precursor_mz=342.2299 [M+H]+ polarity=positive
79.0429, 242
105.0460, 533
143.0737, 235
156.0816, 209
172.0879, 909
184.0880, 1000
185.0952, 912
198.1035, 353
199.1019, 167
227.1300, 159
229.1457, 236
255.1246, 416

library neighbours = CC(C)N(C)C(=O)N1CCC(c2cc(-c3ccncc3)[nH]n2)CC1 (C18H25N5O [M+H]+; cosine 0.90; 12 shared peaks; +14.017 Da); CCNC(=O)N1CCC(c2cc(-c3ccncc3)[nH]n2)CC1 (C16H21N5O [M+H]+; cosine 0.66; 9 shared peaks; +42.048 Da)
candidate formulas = C11H29ClFN9 (+2.3 ppm), C19H27N5O (+3.1 ppm), C14H27F4N5 (+6.9 ppm), C18H31NO5 (+7.0 ppm); 16 CHNOPSFCl formulas within 10 ppm
formula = C19H27N5O
precursor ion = C19H28N5O+
rdbe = 9
smiles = CCN(C(=O)N1CCC(c2cc(-c3ccncc3)[nH]n2)CC1)C(C)C
instrument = Bruker timsTOF Pro 2
collision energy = 60 eV
ccs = 193.0
